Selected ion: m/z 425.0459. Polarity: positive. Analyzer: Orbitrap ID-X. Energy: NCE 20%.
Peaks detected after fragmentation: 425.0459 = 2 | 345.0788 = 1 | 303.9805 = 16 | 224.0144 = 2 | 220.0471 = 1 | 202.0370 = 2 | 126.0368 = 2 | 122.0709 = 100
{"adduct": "[M]+", "formula": "C12H19N4O7P2S+", "class": "Organoheterocyclic compounds > Diazines > Pyrimidines and pyrimidine derivatives", "name": "thiamine diphosphate", "smiles": "Cc1ncc(C[n+]2csc(CCOP(=O)(O)OP(=O)(O)O)c2C)c(N)n1", "main_genus": "Homo"}
